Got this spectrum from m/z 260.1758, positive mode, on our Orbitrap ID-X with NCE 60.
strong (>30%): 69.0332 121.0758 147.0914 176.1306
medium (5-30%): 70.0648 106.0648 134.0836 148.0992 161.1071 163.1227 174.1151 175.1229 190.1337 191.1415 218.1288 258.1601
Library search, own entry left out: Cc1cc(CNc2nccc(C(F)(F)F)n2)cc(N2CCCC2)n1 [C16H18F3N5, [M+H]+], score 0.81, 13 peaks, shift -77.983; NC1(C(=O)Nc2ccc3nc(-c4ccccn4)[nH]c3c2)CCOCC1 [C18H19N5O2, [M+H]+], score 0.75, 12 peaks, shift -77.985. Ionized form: [M+H]+. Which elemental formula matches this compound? C15H21N3O. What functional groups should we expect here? amide, pyridine, pyrrolidine. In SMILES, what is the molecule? Cc1cc(CNC(=O)C2CC2)cc(N2CCCC2)n1.
